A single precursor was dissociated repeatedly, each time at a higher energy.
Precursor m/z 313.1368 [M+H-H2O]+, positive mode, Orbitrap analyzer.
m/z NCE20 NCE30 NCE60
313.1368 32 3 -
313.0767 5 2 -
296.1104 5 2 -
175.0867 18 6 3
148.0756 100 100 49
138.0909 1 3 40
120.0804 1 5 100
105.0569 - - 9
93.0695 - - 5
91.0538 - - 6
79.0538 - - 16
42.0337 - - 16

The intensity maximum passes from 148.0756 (C9H10NO+) at low energy to 120.0804 (C8H10N+) at high energy.
Q: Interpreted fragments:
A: 175.0867 C10H11N2O+, 148.0756 C9H10NO+, 120.0804 C8H10N+, 79.0538 C6H7+, 42.0337 C2H4N+
Q: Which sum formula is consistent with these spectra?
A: C18H22N2O2S
Q: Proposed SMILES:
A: CN(C)c1cccc(C(=O)NCC2(O)CCCc3sccc32)c1
Q: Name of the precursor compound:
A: 3-(dimethylamino)-N-[(4-hydroxy-4,5,6,7-tetrahydro-1-benzothiophen-4-yl)methyl]benzamide
